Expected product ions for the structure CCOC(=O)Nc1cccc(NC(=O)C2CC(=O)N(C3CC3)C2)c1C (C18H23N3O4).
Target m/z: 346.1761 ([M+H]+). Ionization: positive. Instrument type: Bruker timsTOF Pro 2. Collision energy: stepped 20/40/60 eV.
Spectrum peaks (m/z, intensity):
346.177 100 C18H24N3O4+
70.065 64 C4H8N+
277.119 50 C14H17N2O4+
231.077 28 C12H11N2O3+
318.145 23 C16H20N3O4+
300.135 23 C16H18N3O3+
149.071 17 C8H9N2O+
195.113 15 C10H15N2O2+
317.151 13 C17H21N2O4+
124.076 8 C7H10NO+
243.077 7 C13H11N2O3+
175.051 7 C9H7N2O2+
152.070 6 C8H10NO2+
187.087 6 C11H11N2O+
203.083 6 C11H11N2O2+
271.107 5 C15H15N2O3+
CCS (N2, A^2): 175.7
